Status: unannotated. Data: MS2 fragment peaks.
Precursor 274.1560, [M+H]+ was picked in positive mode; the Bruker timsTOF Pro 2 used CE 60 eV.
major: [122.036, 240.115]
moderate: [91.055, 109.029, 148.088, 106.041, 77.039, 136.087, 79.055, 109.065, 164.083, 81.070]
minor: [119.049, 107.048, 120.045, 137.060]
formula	C15H19N3O2
smiles	CC(C)c1ccoc1C(=O)Nc1cc2n(n1)CCCC2
